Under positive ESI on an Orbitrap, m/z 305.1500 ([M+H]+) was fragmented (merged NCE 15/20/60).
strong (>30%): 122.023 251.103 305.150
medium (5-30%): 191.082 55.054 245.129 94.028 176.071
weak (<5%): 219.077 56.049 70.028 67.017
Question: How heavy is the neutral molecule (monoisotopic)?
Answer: 304.1423
Question: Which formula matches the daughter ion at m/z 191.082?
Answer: C10H11N2O2+
Question: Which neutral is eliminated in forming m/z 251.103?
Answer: C4H6
Question: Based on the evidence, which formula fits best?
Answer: C16H20N2O4
Question: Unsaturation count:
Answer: 8
Question: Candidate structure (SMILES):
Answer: COC(=O)C1CCCN1C(=O)c1ccnc(OCC2CC2)c1
